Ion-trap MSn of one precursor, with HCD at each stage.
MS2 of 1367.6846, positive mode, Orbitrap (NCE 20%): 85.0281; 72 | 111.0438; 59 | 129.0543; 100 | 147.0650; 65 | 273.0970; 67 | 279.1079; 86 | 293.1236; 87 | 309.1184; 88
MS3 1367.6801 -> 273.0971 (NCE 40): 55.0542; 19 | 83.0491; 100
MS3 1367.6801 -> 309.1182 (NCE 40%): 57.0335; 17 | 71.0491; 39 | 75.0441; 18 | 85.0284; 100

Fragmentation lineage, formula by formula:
C65H107O30+ -(C53H90O23)-> C12H17O7+
C65H107O30+ -(C53H86O21)-> C12H21O9+
1. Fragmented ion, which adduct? [M+H]+
2. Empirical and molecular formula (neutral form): C65H106O30
3. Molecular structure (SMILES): CC1OC(OC2C(CO)OC(OCC3OC(OC(=O)C45CCC(C)(C)CC4C4=CCC6C7(C)CCC(OC8OCC(O)C(O)C8OC8OC(CO)C(O)C(O)C8OC8OC(C)C(O)C(O)C8O)C(C)(C)C7CCC6(C)C4(C)CC5)C(O)C(O)C3O)C(O)C2O)C(O)C(O)C1O
4. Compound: Raddeanoside R8
